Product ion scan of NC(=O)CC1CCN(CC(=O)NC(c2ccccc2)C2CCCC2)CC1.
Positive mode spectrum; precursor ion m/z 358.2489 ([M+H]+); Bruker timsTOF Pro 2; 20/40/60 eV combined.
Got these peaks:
- MAJOR (over 30%): 91.0553 / 155.1187 / 358.2497
- MODERATE (5 to 30%): 112.0767 / 159.1178 / 183.1138 / 200.1400 / 341.2234
- MINOR (up to 5%): 81.0709 / 110.0974 / 117.0708 / 126.0924 / 139.0876
CCS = 198.9
